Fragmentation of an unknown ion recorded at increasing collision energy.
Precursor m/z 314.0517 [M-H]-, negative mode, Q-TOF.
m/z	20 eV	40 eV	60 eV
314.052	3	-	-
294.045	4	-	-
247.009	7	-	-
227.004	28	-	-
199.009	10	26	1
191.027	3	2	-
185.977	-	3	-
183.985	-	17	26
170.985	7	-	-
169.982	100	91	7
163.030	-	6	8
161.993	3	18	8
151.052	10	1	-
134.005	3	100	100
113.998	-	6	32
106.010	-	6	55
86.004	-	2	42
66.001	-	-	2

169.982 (C7H2ClFNO-) rules the low-energy spectrum, and 134.005 (C7HFNO-) rules the high-energy one.
Formula	C13H12ClF2N3O2
Smiles	CC(CC#N)N(C)C(=O)C(=O)Nc1c(F)cc(Cl)cc1F
Name	N'-(4-chloro-2,6-difluorophenyl)-N-(1-cyanopropan-2-yl)-N-methylethanediamide
